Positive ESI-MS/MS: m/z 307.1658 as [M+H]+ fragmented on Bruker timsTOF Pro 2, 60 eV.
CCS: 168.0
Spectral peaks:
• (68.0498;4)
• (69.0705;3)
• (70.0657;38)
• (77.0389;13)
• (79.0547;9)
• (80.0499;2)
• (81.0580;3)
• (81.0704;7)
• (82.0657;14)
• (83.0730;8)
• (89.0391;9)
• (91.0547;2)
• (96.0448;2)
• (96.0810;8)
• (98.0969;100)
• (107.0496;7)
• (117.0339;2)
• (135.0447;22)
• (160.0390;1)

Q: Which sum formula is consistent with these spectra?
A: C16H22N2O4
Q: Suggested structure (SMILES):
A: C1CCC(C)(OC)CN1C(=O)NCc1cccc(C(=O)O)c1
